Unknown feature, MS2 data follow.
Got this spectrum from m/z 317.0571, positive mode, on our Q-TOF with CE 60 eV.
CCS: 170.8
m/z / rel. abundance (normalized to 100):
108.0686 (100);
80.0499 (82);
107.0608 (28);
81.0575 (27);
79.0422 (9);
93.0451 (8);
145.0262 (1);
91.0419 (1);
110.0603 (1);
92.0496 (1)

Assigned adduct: [M+H]+. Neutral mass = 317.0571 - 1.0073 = 316.0498 Da.
Elemental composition C13H11F3N2O2S (+1.6 ppm, RDBE 8), picked from 84 formulas within 10 ppm.
MS2 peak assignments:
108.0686 C6H8N2+, loss of C7H4F3O2S
107.0608 C6H7N2+, loss of C7H5F3O2S
93.0451 C5H5N2+, loss of C8H7F3O2S
80.0499 C5H6N+, loss of C8H6F3NO2S
79.0422 C5H5N+, loss of C8H7F3NO2S
For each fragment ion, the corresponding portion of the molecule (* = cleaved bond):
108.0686 *Nc1ccncc1C
107.0608 *Nc1ccncc1C
93.0451 *Nc1ccncc1*
80.0499 *c1ccncc1*
Annotation: Cc1cnccc1NS(=O)(=O)c1ccc(C(F)(F)F)cc1, C13H11F3N2O2S
